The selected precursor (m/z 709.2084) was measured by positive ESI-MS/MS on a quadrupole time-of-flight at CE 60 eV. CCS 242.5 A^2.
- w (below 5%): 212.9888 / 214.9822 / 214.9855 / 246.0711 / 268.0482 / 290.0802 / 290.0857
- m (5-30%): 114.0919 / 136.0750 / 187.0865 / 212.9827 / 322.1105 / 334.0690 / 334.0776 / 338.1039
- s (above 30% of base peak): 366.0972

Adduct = [2M+Na]+
Formula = C15H21NO6S
Name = 2-(methoxymethyl)-1-[3-(methoxymethyl)benzenesulfonyl]pyrrolidine-2-carboxylic acid
Smiles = c1ccc(S(=O)(=O)N2CCCC2(COC)C(=O)O)cc1COC
